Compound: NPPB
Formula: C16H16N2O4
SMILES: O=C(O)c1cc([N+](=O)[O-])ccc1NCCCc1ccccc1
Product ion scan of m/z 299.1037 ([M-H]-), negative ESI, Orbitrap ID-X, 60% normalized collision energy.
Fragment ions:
45.9930, 43 = NO2-; 91.0548, 8 = C7H7-; 92.0263, 2 = C6H4O-; 107.0373, 17 = C6H5NO-; 120.0454, 3 = C7H6NO-
122.0244, 25 = C6H4NO2-; 123.0322, 3 = C6H5NO2-; 136.0401, 17 = C7H6NO2-; 137.0353, 100 = C6H5N2O2-; 150.0430, 3 = C7H6N2O2-
151.0509, 4 = C7H7N2O2-; 163.0510, 5 = C8H7N2O2-
